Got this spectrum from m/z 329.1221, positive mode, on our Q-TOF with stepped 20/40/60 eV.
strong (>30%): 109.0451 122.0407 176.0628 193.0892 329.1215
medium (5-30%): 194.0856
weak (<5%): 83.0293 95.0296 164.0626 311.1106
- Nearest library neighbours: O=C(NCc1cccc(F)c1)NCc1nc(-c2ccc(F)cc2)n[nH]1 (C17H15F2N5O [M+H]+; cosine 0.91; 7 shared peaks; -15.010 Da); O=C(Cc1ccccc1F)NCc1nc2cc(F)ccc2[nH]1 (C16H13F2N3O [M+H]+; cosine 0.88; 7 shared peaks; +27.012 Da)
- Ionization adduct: [M+H]+
- Formula: C17H14F2N4O
- Notable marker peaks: 109.0451 = fluorobenzyl
- Tentative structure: O=C(Cc1ccc(F)cc1)NCc1nc(-c2ccc(F)cc2)n[nH]1
- Give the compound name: 2-(4-fluorophenyl)-N-{[3-(4-fluorophenyl)-1H-1,2,4-triazol-5-yl]methyl}acetamide
